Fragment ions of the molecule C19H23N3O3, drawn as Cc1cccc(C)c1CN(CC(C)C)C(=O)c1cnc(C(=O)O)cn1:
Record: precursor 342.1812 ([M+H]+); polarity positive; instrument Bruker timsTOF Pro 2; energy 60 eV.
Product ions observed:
dominant: 119.0860; 91.0541 | intermediate: 79.0291; 107.0852; 134.0973; 106.0399; 117.0703; 143.0819
